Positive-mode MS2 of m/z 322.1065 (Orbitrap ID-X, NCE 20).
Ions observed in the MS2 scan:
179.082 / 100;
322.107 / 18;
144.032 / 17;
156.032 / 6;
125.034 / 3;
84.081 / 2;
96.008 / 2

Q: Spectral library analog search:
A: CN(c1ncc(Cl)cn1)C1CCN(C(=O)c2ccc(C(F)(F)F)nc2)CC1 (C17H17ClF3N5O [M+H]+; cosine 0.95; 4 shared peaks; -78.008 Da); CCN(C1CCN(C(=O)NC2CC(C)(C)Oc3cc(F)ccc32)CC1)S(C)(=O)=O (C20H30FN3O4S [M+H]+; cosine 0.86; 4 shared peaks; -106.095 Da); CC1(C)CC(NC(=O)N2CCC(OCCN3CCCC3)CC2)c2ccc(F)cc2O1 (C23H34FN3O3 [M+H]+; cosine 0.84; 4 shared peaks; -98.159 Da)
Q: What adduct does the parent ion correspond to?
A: [M+H]+
Q: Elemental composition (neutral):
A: C14H16ClN5O2
Q: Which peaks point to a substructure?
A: 84.081 = tetrahydropyridinium (piperidine type)
Q: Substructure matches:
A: amide, piperidine, pyrimidine, aryl chloride
Q: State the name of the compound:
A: 5-chloro-N-methyl-N-[1-(1,2-oxazole-5-carbonyl)piperidin-4-yl]pyrimidin-2-amine
Q: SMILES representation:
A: CN(c1ncc(Cl)cn1)C1CCN(C(=O)c2ccno2)CC1
